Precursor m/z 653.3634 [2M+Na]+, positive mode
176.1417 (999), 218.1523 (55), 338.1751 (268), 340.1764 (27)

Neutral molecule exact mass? 315.1868. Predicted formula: C16H29NO3S. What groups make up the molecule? amide, sulfone. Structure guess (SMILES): CC(C)(C)S(=O)(=O)CC(=O)N(C1CCCC1)C1CCCC1. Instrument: Bruker timsTOF Pro 2. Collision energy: 60 eV. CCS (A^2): 258.2.
